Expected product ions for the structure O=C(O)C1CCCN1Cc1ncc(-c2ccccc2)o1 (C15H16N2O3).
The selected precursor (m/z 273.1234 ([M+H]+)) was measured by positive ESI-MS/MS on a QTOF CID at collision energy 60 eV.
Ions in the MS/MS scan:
70.066 [67] 77.040 [412] 100.077 [171] 102.048 [25] 103.055 [999] 105.034 [364]
